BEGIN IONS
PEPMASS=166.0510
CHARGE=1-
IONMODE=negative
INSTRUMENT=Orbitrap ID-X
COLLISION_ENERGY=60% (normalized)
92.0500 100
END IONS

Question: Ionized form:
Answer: [M-H]-
Question: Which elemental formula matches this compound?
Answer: C8H9NO3
Question: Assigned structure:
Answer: O=C(O)c1cc2c([nH]1)CCOC2
